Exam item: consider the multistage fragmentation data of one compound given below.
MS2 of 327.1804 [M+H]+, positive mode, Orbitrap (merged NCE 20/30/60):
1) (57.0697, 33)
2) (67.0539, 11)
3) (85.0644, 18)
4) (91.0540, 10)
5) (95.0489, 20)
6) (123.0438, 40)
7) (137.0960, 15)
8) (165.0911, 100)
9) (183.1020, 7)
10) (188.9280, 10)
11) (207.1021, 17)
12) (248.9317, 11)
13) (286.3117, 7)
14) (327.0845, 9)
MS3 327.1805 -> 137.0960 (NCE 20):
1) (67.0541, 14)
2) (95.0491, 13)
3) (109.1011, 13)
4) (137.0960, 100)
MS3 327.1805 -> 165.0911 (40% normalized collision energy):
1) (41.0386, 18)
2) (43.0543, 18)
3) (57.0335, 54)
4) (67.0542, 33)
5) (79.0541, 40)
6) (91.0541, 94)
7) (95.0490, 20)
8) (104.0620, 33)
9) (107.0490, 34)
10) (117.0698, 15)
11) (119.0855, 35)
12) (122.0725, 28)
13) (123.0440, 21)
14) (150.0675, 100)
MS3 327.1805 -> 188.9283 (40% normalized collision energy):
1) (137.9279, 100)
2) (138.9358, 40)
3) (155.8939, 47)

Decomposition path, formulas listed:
C17H27O6+ -(C8H14O5)-> C9H13O+
C17H27O6+ -(C7H14O4)-> C10H13O2+
State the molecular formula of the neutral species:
C17H26O6
Chemical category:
Lipids and lipid-like molecules > Prenol lipids > Monoterpenoids
Give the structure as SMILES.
CC(=O)OC1C=C(CO)C(=O)C(OC(=O)CC(C)C)C1C(C)C
